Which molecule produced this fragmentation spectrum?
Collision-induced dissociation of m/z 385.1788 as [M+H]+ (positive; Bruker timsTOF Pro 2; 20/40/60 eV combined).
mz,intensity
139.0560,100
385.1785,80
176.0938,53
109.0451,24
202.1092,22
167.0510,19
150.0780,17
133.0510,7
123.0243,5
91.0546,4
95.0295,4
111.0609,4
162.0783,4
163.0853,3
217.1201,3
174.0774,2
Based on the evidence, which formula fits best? C19H21FN6O2. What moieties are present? ester, methoxy, tertiary amine, benzene ring, piperazine, pyrazole, pyrimidine. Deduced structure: COC(=O)C(c1ccc(F)cc1)N1CCN(c2ncnc3c2cnn3C)CC1.
